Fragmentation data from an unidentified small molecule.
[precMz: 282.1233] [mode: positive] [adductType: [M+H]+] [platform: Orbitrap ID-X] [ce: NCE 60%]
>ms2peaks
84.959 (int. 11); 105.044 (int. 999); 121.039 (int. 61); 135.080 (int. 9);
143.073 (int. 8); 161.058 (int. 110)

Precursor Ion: C16H16N3O2+
Fragments: 161.058 C8H7N3O+
Formula: C16H15N3O2
Groups: benzene ring, pyridine
Smiles: n1oc(COc2cc(C)cc(C)c2)nc1-c1cccnc1
